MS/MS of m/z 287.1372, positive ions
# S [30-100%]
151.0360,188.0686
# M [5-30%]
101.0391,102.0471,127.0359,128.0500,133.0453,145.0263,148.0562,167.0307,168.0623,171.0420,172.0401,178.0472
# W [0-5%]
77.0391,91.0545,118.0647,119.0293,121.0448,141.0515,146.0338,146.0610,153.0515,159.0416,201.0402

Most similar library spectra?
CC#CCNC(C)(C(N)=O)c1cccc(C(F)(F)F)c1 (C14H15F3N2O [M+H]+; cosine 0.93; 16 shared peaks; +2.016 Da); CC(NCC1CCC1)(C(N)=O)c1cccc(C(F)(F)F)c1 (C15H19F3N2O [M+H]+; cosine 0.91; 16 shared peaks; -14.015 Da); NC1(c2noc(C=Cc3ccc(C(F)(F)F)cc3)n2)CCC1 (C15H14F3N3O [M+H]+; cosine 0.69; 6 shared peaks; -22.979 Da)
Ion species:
[M+H]+
Chemical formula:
C14H17F3N2O
Elemental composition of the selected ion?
C14H18F3N2O+
Note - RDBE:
6
Identify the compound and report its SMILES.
C=C(C)CNC(C)(C(N)=O)c1cccc(C(F)(F)F)c1
MS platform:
Bruker timsTOF Pro 2
Collision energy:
60 eV
